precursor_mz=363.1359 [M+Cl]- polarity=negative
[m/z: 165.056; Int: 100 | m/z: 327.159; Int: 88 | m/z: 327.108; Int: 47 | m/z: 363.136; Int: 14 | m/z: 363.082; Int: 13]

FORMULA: C20H24O4
INSTRUMENT: Orbitrap ID-X
COLLISION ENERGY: NCE 15%
